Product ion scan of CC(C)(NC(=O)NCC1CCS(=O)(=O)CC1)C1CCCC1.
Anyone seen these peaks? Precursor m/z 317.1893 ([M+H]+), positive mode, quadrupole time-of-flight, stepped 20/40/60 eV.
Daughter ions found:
peakList <- data.frame(mz = c(69.070, 79.054, 81.070, 111.117, 147.048, 149.044, 164.075, 166.071, 190.054, 207.080, 317.191),
  intensity = c(13, 7, 32, 22, 50, 3, 100, 5, 12, 19, 7))
CCS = 177.5
